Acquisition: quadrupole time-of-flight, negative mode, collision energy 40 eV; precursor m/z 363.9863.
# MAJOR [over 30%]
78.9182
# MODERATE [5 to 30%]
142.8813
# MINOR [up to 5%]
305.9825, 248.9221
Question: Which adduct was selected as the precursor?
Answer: [M-H]-
Question: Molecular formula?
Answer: C12H16BrNO5S
Question: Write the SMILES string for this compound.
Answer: CCCN(CC(=O)O)S(=O)(=O)c1cc(OC)ccc1Br
